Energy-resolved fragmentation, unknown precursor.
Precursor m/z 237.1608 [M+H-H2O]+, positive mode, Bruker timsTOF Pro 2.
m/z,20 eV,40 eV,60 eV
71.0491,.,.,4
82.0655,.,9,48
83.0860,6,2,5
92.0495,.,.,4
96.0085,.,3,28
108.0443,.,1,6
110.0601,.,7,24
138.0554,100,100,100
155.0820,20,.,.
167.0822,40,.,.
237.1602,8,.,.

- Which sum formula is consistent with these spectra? C13H22N2O3
- Structure, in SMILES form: CC(C)c1ocnc1C(=O)NCC(C)(O)C(C)C
- Identify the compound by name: N-(2-hydroxy-2,3-dimethylbutyl)-5-(propan-2-yl)-1,3-oxazole-4-carboxamide
